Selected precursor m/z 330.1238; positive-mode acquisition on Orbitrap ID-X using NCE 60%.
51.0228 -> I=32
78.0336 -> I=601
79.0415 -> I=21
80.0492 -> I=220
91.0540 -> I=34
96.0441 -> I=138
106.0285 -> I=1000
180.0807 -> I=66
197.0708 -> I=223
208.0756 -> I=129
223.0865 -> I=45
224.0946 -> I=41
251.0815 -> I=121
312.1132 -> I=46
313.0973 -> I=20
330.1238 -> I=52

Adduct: [M+H]+
Candidate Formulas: C20H15N3O2 (+0.3 ppm), C13H25Cl2NO4 (+1.4 ppm), C10H13F2N9O2 (+1.5 ppm), C18H20NO3P (-4.7 ppm); 29 CHNOPSFCl formulas within 5 ppm
Formula: C20H15N3O2
Precursor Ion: C20H16N3O2+
Smiles: O=C(Nc1ccc(N2Cc3ccccc3C2=O)cc1)c1cccnc1
Name: N-[4-(1-oxo-1,3-dihydro-2H-isoindol-2-yl)phenyl]nicotinamide
